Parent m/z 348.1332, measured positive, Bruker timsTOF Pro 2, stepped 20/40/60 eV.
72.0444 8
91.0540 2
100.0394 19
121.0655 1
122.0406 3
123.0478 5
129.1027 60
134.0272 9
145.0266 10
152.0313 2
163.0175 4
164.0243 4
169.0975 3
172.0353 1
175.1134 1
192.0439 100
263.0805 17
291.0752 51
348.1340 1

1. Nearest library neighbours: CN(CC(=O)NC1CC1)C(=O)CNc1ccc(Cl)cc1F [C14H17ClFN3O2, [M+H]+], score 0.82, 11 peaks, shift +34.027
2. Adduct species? [M+H]+
3. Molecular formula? C15H17F4N3O2
4. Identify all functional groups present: amide; aniline nitrogen; benzene ring; trifluoromethyl; aryl fluoride
5. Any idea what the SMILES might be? CN(CC(=O)NC1CC1)C(=O)CNc1ccc(F)c(C(F)(F)F)c1
6. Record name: N-[(cyclopropylcarbamoyl)methyl]-2-{[4-fluoro-3-(trifluoromethyl)phenyl]amino}-N-methylacetamide
